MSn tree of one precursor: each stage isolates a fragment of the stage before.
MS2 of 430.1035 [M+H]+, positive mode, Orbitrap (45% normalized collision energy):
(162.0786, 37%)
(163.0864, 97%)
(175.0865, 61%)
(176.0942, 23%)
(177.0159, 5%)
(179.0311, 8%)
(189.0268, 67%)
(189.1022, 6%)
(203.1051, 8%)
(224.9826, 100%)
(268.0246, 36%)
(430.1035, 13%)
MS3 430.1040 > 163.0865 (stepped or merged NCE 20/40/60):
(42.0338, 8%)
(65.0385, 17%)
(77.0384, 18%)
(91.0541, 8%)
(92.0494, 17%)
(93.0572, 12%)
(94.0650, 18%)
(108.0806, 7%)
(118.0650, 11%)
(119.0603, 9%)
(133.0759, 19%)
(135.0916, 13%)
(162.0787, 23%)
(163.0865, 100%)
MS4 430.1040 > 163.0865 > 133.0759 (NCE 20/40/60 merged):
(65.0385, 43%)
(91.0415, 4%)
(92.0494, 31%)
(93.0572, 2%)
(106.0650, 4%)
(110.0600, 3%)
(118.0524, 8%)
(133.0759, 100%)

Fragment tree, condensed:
C18H19F3N3O4S+ -(C9H8F3NO3S)-> C9H11N2O+ -(CH2O)-> C8H9N2+
1. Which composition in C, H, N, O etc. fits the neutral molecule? C18H18F3N3O4S
2. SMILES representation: Cc1nn(CCNS(=O)(=O)c2ccc(OC(F)(F)F)cc2)c(C)c1-c1ccco1
